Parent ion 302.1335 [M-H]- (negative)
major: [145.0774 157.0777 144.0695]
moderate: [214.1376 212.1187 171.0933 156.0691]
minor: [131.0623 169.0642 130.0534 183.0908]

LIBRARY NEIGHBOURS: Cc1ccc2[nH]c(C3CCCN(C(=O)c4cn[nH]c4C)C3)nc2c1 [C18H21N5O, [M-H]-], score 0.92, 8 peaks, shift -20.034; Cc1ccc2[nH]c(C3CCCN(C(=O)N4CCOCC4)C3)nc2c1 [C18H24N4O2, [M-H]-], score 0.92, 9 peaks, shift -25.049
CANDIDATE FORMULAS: C16H21N3OS (+0.8 ppm), C15H23ClFNO2 (+2.1 ppm), C14H23FNO3P (+2.7 ppm), C12H21N3O6 (-7.5 ppm), C8H17F4N7O (-7.6 ppm); 27 CHNOPSFCl formulas within 10 ppm
FORMULA: C16H21N3OS
SMILES: CSCC(=O)N1CCCC(c2nc3cc(C)ccc3[nH]2)C1
NAME: 1-[3-(5-methyl-1H-1,3-benzodiazol-2-yl)piperidin-1-yl]-2-(methylsulfanyl)ethan-1-one
INSTRUMENT: Bruker timsTOF Pro 2
COLLISION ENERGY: 60 eV
CCS: 175.5
